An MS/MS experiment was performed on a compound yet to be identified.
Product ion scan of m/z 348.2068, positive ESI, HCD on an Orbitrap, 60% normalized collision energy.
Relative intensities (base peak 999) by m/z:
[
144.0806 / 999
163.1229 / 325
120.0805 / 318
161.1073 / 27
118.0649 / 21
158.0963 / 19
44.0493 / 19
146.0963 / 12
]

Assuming [M+H]+, subtracting the adduct gives 348.2068 - 1.0073 = 347.1995 Da for the neutral.
Taking C22H25N3O from the 13 candidates at 5 ppm (-0.7 ppm error, RDBE 12).
With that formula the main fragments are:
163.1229 C10H15N2+, loss of C12H11NO
144.0806 C10H10N+, loss of C12H16N2O
120.0805 C8H10N+, loss of C14H16N2O
Our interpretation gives 3-(1-METHYL-1H-INDOL-5-YL)-1-(4-PHENYLPIPERAZIN-1-YL)PROPAN-1-ONE (C22H25N3O): c1cc2c(ccn2C)cc1CCC(=O)N1CCN(c2ccccc2)CC1
